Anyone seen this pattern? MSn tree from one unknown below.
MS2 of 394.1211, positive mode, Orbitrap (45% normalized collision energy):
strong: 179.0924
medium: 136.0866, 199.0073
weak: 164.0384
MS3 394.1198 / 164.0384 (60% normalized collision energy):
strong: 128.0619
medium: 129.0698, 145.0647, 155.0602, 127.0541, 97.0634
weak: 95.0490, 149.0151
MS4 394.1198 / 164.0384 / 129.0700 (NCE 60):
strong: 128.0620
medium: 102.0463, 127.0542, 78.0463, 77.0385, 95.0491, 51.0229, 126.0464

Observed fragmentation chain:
C18H22Cl2N5O+, minus C8H13ClN5O gives C10H9Cl+, minus Cl gives C10H9+
{"adduct": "[M+H]+", "formula": "C18H21Cl2N5O", "smiles": "Cc1nc2n(n1)CC(NC(=O)N1CCCC1c1ccc(Cl)c(Cl)c1)CC2"}
